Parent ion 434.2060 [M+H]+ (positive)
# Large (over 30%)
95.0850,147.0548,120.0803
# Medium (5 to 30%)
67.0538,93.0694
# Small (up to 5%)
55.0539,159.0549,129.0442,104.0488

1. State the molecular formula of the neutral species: C25H27N3O4
2. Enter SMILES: O=C(NC(Cc1ccccc1)C(=O)O)C1CCC(Cn2cnc3ccccc3c2=O)CC1
3. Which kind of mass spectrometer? Orbitrap ID-X
4. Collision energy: NCE 60
